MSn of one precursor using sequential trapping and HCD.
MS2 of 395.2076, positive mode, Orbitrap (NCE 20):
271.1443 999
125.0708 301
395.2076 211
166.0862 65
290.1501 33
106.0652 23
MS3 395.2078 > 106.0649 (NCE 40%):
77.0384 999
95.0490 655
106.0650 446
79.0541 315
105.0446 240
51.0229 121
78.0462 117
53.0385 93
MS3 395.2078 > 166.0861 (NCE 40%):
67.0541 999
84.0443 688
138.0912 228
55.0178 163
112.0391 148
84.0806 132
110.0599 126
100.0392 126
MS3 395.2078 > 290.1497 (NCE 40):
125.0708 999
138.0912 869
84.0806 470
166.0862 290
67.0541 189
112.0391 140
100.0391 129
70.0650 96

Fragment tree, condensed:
C22H27N4O3+ -(C15H19N3O3)-> C7H8N+
C22H27N4O3+ -(C13H15N3O)-> C9H12NO2+
C22H27N4O3+ -(C7H7N)-> C15H20N3O3+
ADDUCT: [M+H]+
FORMULA: C22H26N4O3
SMILES: CCc1cnc(OC2CCN(C(=O)C3CC(=O)N(c4ccccc4)C3)CC2)nc1
